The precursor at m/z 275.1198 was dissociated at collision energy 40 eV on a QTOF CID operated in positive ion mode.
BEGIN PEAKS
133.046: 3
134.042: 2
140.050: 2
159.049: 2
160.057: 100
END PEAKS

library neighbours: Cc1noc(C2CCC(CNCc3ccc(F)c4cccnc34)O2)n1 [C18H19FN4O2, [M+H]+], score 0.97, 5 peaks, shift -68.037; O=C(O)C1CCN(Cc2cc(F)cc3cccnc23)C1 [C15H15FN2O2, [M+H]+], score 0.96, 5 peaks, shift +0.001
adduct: [M+H]+
candidate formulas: C10H18F4N2S (-0.6 ppm), C15H15FN2O2 (+2.8 ppm), C8H12F2N8O (+8.4 ppm), C10H18N4O3S (+9.3 ppm); 24 CHNOPSFCl formulas within 10 ppm
formula: C15H15FN2O2
smiles: C1CCC(C(=O)O)N1Cc1ccc(F)c2cccnc12
name: (2R)-1-[(5-fluoroquinolin-8-yl)methyl]pyrrolidine-2-carboxylic acid
